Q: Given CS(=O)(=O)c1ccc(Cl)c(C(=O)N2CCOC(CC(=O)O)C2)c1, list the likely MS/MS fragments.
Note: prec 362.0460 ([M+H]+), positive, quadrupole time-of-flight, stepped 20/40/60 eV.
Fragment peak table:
s (30-100%): [216.973; 302.025]
m (5-30%): [109.993; 137.987; 344.035; 362.046]
w (0-5%): [97.011; 107.014; 141.011; 142.990; 188.977]
Ion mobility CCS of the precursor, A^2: 177.9
